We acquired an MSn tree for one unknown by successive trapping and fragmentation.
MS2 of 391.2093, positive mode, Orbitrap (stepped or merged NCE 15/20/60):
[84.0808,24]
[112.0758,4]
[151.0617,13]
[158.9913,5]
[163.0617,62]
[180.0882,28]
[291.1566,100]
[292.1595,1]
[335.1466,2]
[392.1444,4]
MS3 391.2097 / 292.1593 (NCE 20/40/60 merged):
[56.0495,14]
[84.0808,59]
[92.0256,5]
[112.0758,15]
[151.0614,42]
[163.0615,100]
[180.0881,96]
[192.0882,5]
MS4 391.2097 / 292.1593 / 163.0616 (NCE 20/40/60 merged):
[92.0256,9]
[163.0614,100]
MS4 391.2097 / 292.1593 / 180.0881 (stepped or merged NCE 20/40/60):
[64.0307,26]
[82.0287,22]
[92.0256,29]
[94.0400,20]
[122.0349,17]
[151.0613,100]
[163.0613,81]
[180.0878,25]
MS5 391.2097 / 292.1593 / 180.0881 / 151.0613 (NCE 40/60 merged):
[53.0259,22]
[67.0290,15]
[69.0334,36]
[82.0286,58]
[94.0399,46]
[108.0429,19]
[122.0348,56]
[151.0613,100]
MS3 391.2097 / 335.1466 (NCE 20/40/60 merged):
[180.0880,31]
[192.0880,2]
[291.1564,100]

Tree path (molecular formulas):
C18H27N6O4+, minus C4H8 gives C14H19N6O4+
adduct	[M+H]+
formula	C18H26N6O4
smiles	COc1ccc2nnc(CNC(=O)C3CCCN(C(=O)OC(C)(C)C)C3)n2n1
